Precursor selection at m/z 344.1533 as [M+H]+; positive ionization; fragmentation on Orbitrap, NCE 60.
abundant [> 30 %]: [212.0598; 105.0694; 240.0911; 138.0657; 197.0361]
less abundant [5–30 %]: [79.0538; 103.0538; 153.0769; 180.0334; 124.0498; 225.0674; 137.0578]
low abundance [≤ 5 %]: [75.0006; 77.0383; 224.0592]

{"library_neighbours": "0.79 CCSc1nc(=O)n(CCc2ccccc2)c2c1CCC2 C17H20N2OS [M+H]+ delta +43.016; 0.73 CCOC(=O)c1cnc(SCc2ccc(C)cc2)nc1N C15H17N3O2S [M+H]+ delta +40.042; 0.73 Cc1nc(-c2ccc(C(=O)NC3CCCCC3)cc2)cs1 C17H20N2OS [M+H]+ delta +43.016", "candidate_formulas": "C17H21N5OS (-1.9 ppm), C9H23ClFN9S (-2.8 ppm), C17H18FN5O2 (+4.6 ppm); 22 CHNOPSFCl formulas within 5 ppm", "formula": "C17H21N5OS", "rdbe": "10", "smiles": "CCn1c(SCCc2ccccc2)nnc1-c1cn(C)nc1OC"}
